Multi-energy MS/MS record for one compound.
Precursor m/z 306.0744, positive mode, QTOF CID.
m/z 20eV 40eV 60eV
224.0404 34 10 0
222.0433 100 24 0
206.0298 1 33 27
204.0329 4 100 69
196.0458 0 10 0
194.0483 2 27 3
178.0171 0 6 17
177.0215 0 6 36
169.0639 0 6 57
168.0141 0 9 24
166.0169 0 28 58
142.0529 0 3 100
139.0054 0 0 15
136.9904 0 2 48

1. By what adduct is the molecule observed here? [M+H]+
2. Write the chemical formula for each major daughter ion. 222.0433 C10H9ClN3O+; 204.0329 C10H7ClN3+; 194.0483 C9H9ClN3+; 178.0171 C8H5ClN3+; 177.0215 C9H6ClN2+; 166.0169 C7H5ClN3+; 139.0054 C6H4ClN2+; 136.9904 C6H2ClN2+
3. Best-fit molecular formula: C13H12ClN5O2
4. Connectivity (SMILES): Cc1noc(C2CC(O)CN2c2ccc(Cl)c(C#N)n2)n1
5. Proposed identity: 3-chloro-6-[(2R,4R)-4-hydroxy-2-(3-methyl-1,2,4-oxadiazol-5-yl)pyrrolidin-1-yl]pyridine-2-carbonitrile
